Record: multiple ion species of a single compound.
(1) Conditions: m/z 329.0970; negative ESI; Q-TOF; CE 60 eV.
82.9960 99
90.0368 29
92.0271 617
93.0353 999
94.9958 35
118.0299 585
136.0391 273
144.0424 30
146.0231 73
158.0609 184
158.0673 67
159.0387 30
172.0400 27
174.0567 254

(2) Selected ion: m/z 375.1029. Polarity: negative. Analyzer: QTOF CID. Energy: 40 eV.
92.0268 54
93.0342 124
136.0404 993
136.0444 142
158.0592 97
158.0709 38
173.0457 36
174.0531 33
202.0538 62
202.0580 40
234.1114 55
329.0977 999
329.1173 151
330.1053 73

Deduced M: 330.1043 from 329.0970 as [M-H]-; 330.1047 from 375.1029 as [M+HCOO]-.
Formula	C17H18N2O3S
Fragments	from the [M-H]- precursor, 174.0567 C10H8NO2-; 136.0391 C7H6NO2-; 118.0299 C7H4NO-; 93.0353 C6H5O-; 92.0271 C6H4O-
Smiles	CN1C(=O)CCC(NC(=O)c2cccc(O)c2)C1c1cccs1
